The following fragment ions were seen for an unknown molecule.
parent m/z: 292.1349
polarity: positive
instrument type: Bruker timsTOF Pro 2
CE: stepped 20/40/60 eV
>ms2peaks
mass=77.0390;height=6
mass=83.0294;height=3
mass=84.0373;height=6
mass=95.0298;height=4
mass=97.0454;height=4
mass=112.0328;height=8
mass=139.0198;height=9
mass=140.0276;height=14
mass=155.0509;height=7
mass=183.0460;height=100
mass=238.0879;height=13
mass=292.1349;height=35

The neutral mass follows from [M+H]+ as 292.1349 - 1.0073 = 291.1276 Da.
10 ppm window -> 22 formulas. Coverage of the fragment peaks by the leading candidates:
C9H18FN7OS -0.5 ppm, 100%
C16H18FNO3 +1.9 ppm, 100%
C13H19F2NO4 -2.0 ppm, 93%
C11H19ClFN5O +4.8 ppm, 100%
C10H19FN5O2P +5.4 ppm, 100%
Tie-break: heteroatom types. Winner C16H18FNO3 (+1.9 ppm, RDBE 8); runner-up C9H18FN7OS needs more element kinds.
My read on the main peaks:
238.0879 C12H13FNO3+, loss of C4H6
183.0460 C9H8FO3+, loss of C7H11N
140.0276 C7H5FO2+, loss of C9H14NO
139.0198 C7H4FO2+, loss of C9H15NO
112.0328 C6H5FO+, loss of C10H14NO2
Substructure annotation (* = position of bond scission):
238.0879 *N(CC#C)C(=O)c1cc(OC)c(OC)cc1F
183.0460 *C(=O)c1cc(OC)c(OC)cc1F
The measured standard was N-(cyclopropylmethyl)-2-fluoro-4,5-dimethoxy-N-(prop-2-yn-1-yl)benzamide (C16H18FNO3), SMILES C#CCN(CC1CC1)C(=O)c1cc(OC)c(OC)cc1F.
